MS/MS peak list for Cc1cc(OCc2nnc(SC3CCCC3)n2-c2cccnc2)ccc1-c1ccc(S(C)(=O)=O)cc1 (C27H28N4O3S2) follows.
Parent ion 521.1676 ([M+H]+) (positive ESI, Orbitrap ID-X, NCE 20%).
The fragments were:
TALL (over 30%): m/z 191.0385, 453.1048, 521.1666, 259.1010
MEDIUM (5 to 30%): m/z 260.1089, 192.0463
